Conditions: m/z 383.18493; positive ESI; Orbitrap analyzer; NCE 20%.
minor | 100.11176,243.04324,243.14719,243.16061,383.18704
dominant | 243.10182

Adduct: [M+H]+
Formula: C23H26O5
Smiles: C1C(=O)C2=C(CC1(C)C)OC1=C(C(=O)CC(C)(C)C1)C2c1ccc(O)cc1O
